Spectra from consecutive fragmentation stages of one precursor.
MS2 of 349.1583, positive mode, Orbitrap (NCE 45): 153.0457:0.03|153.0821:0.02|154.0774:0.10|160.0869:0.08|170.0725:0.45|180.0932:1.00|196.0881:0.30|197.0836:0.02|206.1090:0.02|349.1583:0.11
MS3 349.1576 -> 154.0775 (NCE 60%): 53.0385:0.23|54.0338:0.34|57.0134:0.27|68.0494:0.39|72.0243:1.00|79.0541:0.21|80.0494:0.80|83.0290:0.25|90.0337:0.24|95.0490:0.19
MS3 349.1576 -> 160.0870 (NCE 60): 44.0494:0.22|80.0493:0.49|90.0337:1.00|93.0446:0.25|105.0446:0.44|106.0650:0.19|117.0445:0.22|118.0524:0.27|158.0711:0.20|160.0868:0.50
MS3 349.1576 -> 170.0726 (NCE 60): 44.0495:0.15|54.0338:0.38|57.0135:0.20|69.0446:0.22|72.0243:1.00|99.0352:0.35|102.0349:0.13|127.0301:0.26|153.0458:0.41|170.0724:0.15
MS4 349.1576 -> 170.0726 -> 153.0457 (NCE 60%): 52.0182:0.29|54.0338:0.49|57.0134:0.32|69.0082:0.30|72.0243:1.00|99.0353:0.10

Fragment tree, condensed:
C16H19F2N6O+ -(C9H10FN3O)-> C7H9FN3+
C16H19F2N6O+ -(C7H9F2N3O)-> C9H10N3+
C16H19F2N6O+ -(C9H10FN3)-> C7H9FN3O+ -(H3N)-> C7H6FN2O+
Adduct	[M+H]+
Formula	C16H18F2N6O
Smiles	Cc1nc(N2CCN(c3ncnc(C4CC4)c3F)CC2)[nH]c(=O)c1F
